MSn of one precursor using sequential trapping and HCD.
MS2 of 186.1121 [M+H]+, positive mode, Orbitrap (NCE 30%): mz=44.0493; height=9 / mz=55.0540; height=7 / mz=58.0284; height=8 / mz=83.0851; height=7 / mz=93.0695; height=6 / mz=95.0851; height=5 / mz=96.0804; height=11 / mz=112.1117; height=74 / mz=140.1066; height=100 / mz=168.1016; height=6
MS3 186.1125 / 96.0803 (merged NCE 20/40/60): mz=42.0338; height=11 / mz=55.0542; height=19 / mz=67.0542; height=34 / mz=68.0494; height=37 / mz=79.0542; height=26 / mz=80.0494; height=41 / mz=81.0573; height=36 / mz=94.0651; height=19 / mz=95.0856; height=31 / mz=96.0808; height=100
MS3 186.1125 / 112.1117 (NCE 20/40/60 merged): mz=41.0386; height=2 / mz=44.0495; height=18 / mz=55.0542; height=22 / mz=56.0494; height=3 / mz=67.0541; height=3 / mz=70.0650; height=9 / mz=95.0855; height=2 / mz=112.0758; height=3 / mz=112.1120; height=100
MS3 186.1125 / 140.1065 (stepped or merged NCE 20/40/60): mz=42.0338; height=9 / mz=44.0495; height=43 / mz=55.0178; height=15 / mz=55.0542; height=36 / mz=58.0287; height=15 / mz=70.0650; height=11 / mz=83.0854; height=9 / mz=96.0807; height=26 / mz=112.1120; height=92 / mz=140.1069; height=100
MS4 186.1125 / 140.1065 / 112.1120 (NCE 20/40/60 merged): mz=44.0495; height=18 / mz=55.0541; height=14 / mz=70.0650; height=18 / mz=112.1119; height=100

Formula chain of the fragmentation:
C9H16NO3+, minus C3H6O3 gives C6H10N+
C9H16NO3+, minus C2H2O3 gives C7H14N+
C9H16NO3+, minus CH2O2 gives C8H14NO+, minus CO gives C7H14N+
{"formula": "C9H15NO3", "smiles": "O=C(O)CN1CCCCCCC1=O", "name": "2-(2-oxoazocan-1-yl)acetic acid"}
